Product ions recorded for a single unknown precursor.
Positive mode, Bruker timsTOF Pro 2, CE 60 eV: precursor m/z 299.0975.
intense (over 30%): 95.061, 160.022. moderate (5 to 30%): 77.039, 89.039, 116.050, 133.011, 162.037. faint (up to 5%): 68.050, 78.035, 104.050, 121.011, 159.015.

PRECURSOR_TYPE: [M+H]+
What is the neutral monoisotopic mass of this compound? 298.0888
Proposed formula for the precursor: C15H15N4OS+
Peak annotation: 162.037 C9H8NS+, 160.022 C9H6NS+, 95.061 C5H7N2+, 77.039 C6H5+
Interpret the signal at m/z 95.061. C5H7N2+
Assign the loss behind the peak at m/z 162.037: C6H7N3O
Motif-indicating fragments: 77.039 = phenyl
Elemental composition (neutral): C15H14N4OS
How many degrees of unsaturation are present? 11
Which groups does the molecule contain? amide, benzene ring, pyrazole, thiazole
Molecular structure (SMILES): Cc1cc(CNC(=O)c2cnc(-c3ccccc3)s2)[nH]n1
